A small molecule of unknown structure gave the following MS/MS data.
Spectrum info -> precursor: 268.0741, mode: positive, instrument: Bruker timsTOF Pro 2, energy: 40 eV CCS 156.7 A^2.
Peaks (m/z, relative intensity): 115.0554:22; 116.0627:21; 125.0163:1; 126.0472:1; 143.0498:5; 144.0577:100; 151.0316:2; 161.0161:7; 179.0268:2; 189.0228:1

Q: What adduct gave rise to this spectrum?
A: [M+H]+
Q: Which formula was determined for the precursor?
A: C13H15ClNO3+
Q: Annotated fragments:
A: 161.0161 C10H6Cl+, 143.0498 C10H7O+, 116.0627 C9H8+, 115.0554 C9H7+
Q: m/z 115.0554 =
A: C9H7+
Q: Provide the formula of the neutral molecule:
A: C13H14ClNO3
Q: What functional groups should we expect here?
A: carboxylic acid; amide; benzene ring; aryl chloride
Q: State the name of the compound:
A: 2-{1-[2-(2-chlorophenyl)cyclopropyl]-N-methylformamido}acetic acid
Q: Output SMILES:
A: C1C(C(=O)N(C)CC(=O)O)C1c1ccccc1Cl
